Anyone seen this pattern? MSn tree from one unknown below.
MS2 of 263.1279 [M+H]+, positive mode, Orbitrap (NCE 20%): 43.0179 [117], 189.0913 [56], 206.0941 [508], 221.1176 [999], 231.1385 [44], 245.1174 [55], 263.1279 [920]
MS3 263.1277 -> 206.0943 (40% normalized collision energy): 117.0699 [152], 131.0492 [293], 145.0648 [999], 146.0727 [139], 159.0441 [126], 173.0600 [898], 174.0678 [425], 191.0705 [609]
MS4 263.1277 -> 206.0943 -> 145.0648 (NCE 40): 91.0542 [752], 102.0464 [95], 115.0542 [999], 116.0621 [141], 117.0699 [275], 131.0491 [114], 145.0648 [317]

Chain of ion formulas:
C15H19O4+ -(C3H5O)-> C12H14O3+ -(C2H5O2)-> C10H9O+
FORMULA	C15H18O4
SMILES	C=C1C(=O)OC2CC(C)C3=CC(=O)C(O)C3(C)CC12
NAME	1-Dehydroperuvinine
REPORTED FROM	Parthenium tomentosum
